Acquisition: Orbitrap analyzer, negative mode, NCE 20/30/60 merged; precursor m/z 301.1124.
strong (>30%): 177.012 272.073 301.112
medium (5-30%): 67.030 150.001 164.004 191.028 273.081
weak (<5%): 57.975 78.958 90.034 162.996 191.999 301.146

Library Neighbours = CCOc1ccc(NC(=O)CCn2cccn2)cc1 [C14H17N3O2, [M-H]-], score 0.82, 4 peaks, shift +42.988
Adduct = [M-H]-
Formula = C15H18N4OS
Fragments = 273.081 C13H13N4OS-, 272.073 C13H12N4OS-, 191.028 C9H7N2OS-, 177.012 C8H5N2OS-, 164.004 C7H4N2OS-, 150.001 C7H4NOS-, 67.030 C3H3N2-
Smiles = CCOc1cccc2sc(NCCCn3ccnc3)nc12
Name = N-(3-(1H-imidazol-1-yl)propyl)-4-ethoxybenzo[d]thiazol-2-amine
